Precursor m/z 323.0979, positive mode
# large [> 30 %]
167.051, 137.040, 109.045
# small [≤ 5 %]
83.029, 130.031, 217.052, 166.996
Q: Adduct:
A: [M+H]+
Q: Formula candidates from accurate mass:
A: C14H12F6N2 (+0.5 ppm), C14H15FN4O2S (+2.0 ppm), C13H14N4O6 (-2.2 ppm), C13H17ClF2N2O3 (+3.3 ppm); 72 CHNOPSFCl formulas within 10 ppm
Q: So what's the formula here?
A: C14H15FN4O2S
Q: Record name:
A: methyl 2-{[(5-amino-4-cyclopropyl-4H-1,2,4-triazol-3-yl)sulfanyl]methyl}-5-fluorobenzoate
Q: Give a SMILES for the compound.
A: COC(=O)c1cc(F)ccc1CSc1nnc(N)n1C1CC1
Q: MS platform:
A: Bruker timsTOF Pro 2
Q: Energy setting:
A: 40 eV
Q: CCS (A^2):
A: 169.4
